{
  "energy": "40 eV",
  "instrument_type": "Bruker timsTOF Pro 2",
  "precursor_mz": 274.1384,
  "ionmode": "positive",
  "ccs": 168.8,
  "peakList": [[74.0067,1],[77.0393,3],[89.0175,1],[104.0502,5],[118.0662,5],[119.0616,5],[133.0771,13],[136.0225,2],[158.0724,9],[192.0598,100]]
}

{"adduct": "[M+H]+", "formula": "C15H19N3S", "smiles": "Cn1c(SCC2(C)CCC2)nnc1-c1ccccc1"}
